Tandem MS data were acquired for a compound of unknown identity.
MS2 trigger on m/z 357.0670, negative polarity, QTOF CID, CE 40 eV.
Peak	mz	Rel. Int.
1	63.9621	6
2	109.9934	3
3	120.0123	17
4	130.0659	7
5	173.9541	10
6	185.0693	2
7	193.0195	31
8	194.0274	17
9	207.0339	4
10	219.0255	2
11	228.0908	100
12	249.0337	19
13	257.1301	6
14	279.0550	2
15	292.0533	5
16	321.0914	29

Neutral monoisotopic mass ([M-H]-): 357.0670 + 1.0073 = 358.0743 Da
Candidates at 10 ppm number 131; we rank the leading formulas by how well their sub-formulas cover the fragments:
C15H19ClN2O4S -3.2 ppm, 100%
C9H20ClN6O3PS -0.3 ppm, 98%
C14H22ClF2O2PS +2.2 ppm, 97%
C10H20Cl2N6O2S -0.8 ppm, 96%
C16H12ClFN6O -0.7 ppm, 92%
Formula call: C15H19ClN2O4S | -3.2 ppm | RDBE 7
Observed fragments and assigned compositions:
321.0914 C15H17N2O4S-, loss of hydrogen chloride (ClH)
249.0337 C11H9N2O3S-, loss of C4H9ClO
194.0274 C9H8NO2S-, loss of C6H10ClNO2
173.9541 C6H3ClO2S-, loss of C9H15N2O2
120.0123 C3H6NO2S-, loss of C12H12ClNO2
63.9621 O2S-, loss of C15H18ClN2O2
We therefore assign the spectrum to O=C(NCC1CCCO1)c1ccc(Cl)c(S(=O)(=O)NC2CC2)c1, a compound of formula C15H19ClN2O4S.
